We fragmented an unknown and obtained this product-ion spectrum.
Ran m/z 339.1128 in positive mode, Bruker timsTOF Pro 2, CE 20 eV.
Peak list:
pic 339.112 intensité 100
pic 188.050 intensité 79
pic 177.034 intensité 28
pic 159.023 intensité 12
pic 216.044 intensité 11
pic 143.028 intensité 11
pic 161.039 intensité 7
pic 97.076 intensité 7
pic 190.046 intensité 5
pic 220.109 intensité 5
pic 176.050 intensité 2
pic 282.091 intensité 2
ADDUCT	[M+H]+
FORMULA	C14H18N4O4S
GROUPS	amide; methoxy; sulfonamide; benzene ring; imidazole
SMILES	COc1cccc(NC(=O)CNS(=O)(=O)c2cn(C)c(C)n2)c1
